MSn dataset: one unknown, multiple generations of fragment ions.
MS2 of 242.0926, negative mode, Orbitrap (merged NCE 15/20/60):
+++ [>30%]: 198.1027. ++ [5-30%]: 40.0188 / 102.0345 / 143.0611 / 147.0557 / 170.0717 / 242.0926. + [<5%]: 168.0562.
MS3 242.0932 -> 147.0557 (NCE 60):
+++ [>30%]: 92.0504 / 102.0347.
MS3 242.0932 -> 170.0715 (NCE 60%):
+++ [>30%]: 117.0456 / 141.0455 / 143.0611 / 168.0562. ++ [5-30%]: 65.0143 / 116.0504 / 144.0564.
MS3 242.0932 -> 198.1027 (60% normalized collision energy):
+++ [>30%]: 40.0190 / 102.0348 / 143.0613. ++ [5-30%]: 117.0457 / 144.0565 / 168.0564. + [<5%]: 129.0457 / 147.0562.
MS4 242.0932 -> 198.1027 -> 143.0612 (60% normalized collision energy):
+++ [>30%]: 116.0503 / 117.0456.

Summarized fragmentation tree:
C13H12N3O2- -(C3H4O2)-> C10H8N3-
C13H12N3O2- -(CO2)-> C12H12N3- -(C3H5N)-> C9H7N2-
- Precursor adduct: [M-H]-
- Molecular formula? C13H13N3O2
- Enter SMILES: O=C(O)C1CCCN1c1ncnc2ccccc12
